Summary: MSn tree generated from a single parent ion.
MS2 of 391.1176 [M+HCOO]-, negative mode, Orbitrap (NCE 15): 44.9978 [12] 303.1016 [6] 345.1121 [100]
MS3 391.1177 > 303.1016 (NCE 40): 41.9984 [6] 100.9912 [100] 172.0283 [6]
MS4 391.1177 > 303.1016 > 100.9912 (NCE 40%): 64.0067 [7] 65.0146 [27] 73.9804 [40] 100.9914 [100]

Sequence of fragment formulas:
C18H20ClN4O4- -(C3H4O3)-> C15H16ClN4O- -(C12H14N2O)-> C3H2ClN2-
Question: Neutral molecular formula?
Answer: C17H19ClN4O2
Question: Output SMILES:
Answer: CC(=O)N1CCC(NC(=O)CCn2cc(Cl)cn2)c2ccccc21
